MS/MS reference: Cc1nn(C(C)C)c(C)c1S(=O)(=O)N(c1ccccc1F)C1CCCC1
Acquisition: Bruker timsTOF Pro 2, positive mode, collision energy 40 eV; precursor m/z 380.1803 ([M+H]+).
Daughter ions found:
high (30-100%): 270.0714; 159.0231; 111.0483. mid (5-30%): 138.1160 [C8H14N2+]; 96.0685 [C5H8N2+]; 150.0721 [C9H9FN+]; 179.1110; 312.1178 [C14H19FN3O2S+].
Ion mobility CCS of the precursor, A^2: 184.7
